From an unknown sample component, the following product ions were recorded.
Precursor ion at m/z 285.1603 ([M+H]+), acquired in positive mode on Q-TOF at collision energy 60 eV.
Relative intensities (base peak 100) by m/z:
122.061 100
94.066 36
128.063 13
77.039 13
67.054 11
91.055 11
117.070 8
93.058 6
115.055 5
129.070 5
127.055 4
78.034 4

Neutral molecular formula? C17H20N2O2. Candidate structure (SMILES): Cc1ccc(C(=O)N2CCc3ccccc3C2CO)n1C. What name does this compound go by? [2-(1,5-dimethyl-1H-pyrrole-2-carbonyl)-1,2,3,4-tetrahydroisoquinolin-1-yl]methanol.
